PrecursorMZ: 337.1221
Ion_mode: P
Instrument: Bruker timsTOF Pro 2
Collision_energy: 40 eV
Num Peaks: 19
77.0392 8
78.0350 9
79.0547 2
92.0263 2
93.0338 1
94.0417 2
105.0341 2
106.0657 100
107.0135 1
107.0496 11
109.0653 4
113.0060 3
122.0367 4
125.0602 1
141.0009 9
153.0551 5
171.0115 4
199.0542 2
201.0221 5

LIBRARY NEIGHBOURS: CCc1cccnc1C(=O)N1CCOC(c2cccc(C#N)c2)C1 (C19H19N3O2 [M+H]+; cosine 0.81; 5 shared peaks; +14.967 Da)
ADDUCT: [M+H]+
FORMULA: C16H20N2O4S
FRAGMENTS: 141.0009 C6H5O2S+, 107.0496 C7H7O+, 106.0657 C7H8N+, 78.0350 C5H4N+, 77.0392 C6H5+
SMILES: COc1cccc(OC)c1S(=O)(=O)N(C)C(C)c1ccccn1
